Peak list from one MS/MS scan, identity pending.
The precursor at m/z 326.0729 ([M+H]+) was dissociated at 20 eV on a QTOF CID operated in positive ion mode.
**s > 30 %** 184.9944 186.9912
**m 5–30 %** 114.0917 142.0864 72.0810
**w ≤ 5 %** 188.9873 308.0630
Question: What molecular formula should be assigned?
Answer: C14H16ClN3O2S
Question: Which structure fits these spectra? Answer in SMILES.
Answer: CC(=O)NC(C(=O)Nc1nc2cc(Cl)ccc2s1)C(C)C
